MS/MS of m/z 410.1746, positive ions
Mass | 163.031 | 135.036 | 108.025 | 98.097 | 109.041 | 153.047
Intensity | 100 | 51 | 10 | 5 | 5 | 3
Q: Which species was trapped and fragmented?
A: [M+H]+
Q: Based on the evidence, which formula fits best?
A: C20H20FN7O2
Q: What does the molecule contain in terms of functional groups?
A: amide; benzene ring; imidazole; pyrazole; aryl fluoride
Q: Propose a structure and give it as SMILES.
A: Cn1cc(-c2nc(C3CCCCCN3C(=O)c3cc(F)cc4[nH]cnc34)no2)cn1
Q: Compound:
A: 6-fluoro-4-{2-[5-(1-methyl-1H-pyrazol-4-yl)-1,2,4-oxadiazol-3-yl]azepane-1-carbonyl}-1H-1,3-benzodiazole
Q: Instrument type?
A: Bruker timsTOF Pro 2
Q: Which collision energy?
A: 60 eV
Q: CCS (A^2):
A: 200.5
